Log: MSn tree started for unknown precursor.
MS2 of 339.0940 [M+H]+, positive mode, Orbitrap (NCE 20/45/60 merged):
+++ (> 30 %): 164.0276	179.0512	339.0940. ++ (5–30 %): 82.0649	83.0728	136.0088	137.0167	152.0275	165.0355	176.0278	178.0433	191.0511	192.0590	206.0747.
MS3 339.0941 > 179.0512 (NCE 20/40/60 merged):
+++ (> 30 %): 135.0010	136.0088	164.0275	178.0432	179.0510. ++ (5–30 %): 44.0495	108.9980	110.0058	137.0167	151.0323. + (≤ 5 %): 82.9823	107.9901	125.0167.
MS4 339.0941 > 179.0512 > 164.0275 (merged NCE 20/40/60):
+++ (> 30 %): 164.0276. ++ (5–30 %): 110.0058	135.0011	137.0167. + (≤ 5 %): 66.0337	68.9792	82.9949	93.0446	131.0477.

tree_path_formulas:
C14H19N4O2S2+ -(C6H10NO2S)-> C8H9N3S+ -(CH3)-> C7H6N3S+
Give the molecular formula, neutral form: C14H18N4O2S2. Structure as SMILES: O=S(=O)(C1CC1)N1CCCN(c2ncnc3sccc23)CC1. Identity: 1-(cyclopropanesulfonyl)-4-{thieno[2,3-d]pyrimidin-4-yl}-1,4-diazepane.
